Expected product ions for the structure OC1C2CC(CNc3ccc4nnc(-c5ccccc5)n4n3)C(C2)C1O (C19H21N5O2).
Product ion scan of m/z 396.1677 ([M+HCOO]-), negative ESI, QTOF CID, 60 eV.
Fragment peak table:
high | 195.068, 210.079
mid | 116.051, 140.050, 167.061, 168.057, 170.072, 183.067
low | 157.064
Collision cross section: 194.3
